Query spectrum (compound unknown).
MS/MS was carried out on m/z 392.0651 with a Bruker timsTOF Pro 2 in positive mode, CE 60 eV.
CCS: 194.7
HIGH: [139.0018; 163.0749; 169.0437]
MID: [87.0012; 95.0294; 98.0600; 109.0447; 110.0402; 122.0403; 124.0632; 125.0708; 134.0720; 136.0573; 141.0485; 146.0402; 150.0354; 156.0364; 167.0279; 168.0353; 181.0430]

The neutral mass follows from [M+H]+ as 392.0651 - 1.0073 = 391.0578 Da.
Formula: C16H14FN5O2S2, +1.4 ppm, RDBE 12 (one of 190 candidates at 10 ppm).
Main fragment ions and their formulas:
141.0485 C6H9N2S+, loss of C10H6FN3O2S
122.0403 C7H5FN+, loss of C9H10N4O2S2
110.0402 C6H5FN+, loss of C10H10N4O2S2
95.0294 C6H4F+, loss of C10H11N5O2S2
87.0012 C2H3N2S+, loss of C14H12FN3O2S
Substructure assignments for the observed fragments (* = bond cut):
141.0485 *Sc1nc(*)c(C)c(C)n1
110.0402 *Nc1ccc(F)cc1
95.0294 *c1ccc(F)cc1
87.0012 *c1nnc(*)s1
So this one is N-(4-fluorophenyl)-5-{[(4-hydroxy-5,6-dimethylpyrimidin-2-yl)sulfanyl]methyl}-1,3,4-thiadiazole-2-carboxamide, C16H14FN5O2S2, with SMILES Cc1nc(SCc2nnc(C(=O)Nc3ccc(F)cc3)s2)nc(O)c1C.
